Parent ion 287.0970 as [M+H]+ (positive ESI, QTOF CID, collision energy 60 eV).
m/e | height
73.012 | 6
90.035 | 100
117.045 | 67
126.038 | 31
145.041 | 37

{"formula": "C14H14N4OS", "groups": "amide, benzene ring, pyrazole, thiazole", "smiles": "C(=O)(NC(C)c1nc(C)cs1)c1cccc2cn[nH]c12", "name": "N-[1-(4-methyl-1,3-thiazol-2-yl)ethyl]-1H-indazole-7-carboxamide"}
